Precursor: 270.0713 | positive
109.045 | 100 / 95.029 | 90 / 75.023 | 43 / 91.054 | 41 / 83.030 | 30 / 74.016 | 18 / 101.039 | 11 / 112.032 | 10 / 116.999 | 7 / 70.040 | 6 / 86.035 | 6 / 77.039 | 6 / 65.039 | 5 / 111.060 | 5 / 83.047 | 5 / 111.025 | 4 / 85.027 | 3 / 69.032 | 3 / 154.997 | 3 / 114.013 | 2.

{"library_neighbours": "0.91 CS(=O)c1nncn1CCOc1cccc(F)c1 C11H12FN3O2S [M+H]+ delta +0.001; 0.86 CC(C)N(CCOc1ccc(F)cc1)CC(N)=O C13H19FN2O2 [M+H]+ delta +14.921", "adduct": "[M+H]+", "neutral_mass": "269.0634", "formula": "C11H12FN3O2S", "groups": "benzene ring; aryl fluoride", "smiles": "CS(=O)c1nncn1CCOc1ccc(F)cc1", "instrument": "Bruker timsTOF Pro 2", "collision_energy": "60 eV", "ccs": "160.9"}
